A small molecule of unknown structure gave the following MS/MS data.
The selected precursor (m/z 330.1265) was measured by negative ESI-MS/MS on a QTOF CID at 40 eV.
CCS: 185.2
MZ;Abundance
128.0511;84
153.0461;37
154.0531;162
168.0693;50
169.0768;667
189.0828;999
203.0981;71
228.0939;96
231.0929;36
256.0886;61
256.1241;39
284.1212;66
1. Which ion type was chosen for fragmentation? [M-H]-
2. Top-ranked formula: C17H18FN3O3
3. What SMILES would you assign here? Cc1cc(C)n(-c2ccc(C(=O)N(CC(=O)O)C3CC3)cc2F)n1
4. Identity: 2-{N-cyclopropyl-1-[4-(3,5-dimethyl-1H-pyrazol-1-yl)-3-fluorophenyl]formamido}acetic acid
